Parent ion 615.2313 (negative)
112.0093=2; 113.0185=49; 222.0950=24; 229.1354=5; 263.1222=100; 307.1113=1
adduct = [2M-H]-
formula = C15H20N2O3S
fragments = 263.1222 C14H19N2OS-, 113.0185 C4H5N2S-
smiles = O=C(O)c1csc(CNC(=O)C2CC2C2CCCCC2)n1
name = 2-{[(2-cyclohexylcyclopropyl)formamido]methyl}-1,3-thiazole-4-carboxylic acid
instrument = Bruker timsTOF Pro 2
collision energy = 60 eV
ccs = 247.0
